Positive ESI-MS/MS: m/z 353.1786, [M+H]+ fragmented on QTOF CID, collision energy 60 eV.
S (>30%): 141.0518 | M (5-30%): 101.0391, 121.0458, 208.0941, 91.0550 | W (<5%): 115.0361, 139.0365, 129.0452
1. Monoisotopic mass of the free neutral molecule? 352.1711
2. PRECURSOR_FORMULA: C17H23F2N4O2+
3. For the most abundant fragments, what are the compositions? 208.0941 C12H12F2N+; 141.0518 C8H7F2+; 101.0391 C8H5+
4. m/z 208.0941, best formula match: C12H12F2N+
5. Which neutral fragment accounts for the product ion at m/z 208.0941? C5H11N3O2
6. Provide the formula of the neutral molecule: C17H22F2N4O2
7. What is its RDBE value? 8
8. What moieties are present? methoxy, tertiary amine, benzene ring, pyrrolidine, aryl fluoride
9. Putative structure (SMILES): CCn1c(C2CC(OC)CN2CCc2ccc(F)c(F)c2)n[nH]c1=O
